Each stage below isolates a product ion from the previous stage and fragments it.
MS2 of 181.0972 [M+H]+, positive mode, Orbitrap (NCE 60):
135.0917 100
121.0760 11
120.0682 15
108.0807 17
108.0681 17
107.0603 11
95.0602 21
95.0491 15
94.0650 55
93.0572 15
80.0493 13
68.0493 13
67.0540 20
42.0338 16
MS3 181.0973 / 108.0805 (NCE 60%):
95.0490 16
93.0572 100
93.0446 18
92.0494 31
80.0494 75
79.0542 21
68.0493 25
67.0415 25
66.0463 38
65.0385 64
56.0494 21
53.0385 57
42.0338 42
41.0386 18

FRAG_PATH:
C9H13N2O2+, minus C2H3NO2 gives C7H10N+
formula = C9H12N2O2
smiles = Cn1cc2c(n1)CCCC2C(=O)O
